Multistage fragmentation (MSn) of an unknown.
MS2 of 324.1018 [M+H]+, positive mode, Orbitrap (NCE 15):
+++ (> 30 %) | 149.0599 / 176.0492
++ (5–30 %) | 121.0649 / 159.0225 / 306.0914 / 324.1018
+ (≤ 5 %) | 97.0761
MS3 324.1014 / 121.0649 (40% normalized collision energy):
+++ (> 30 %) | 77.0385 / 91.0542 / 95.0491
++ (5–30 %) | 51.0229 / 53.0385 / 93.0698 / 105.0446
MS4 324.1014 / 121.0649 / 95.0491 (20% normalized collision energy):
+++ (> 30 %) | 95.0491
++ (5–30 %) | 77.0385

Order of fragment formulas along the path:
C14H18N3O4S+, minus C6H9N3O3S gives C8H9O+, minus C2H2 gives C6H7O+
{"formula": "C14H17N3O4S", "smiles": "S(=O)(=O)(NCc1ccccc1CC(=O)O)c1c(C)cnn1C"}
